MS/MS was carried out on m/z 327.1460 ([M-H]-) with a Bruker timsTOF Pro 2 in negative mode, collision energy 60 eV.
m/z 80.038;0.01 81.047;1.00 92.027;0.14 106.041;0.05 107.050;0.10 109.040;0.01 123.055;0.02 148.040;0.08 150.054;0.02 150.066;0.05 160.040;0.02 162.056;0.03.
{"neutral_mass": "328.1535", "formula": "C17H20N4O3", "name": "1-(3-methoxybenzoyl)-4-(5-methyl-1H-imidazole-4-carbonyl)piperazine", "smiles": "COc1cccc(C(=O)N2CCN(C(=O)c3nc[nH]c3C)CC2)c1"}
